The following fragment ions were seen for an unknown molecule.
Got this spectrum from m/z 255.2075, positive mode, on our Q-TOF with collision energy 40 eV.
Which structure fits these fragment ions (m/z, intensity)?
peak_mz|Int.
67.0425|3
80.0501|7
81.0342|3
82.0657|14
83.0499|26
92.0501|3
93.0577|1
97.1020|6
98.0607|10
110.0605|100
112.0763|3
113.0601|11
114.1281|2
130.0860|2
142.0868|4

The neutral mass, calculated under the [M+H]+ assumption, is 255.2075 - 1.0073 = 254.2002 Da.
The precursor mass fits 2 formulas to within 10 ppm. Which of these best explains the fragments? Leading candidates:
C14H26N2O2 +3.1 ppm, 80%
C7H23FN8O +9.2 ppm, 2%
Fragments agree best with C14H26N2O2, which has 3 rings plus double bonds and a +3.1 ppm error.
Which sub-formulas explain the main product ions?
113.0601 C6H9O2+, loss of C8H18N2
110.0605 C6H8NO+, loss of C8H19NO
98.0607 C5H8NO+, loss of C9H19NO
97.1020 C7H13+, loss of C7H14N2O2
83.0499 C5H7O+, loss of C9H20N2O
82.0657 C5H8N+, loss of C9H19NO2
80.0501 C5H6N+, loss of C9H21NO2
Solution: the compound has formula C14H26N2O2 and SMILES COCC1(C(=O)NC2C(C)(C)C2(C)C)CCNC1.
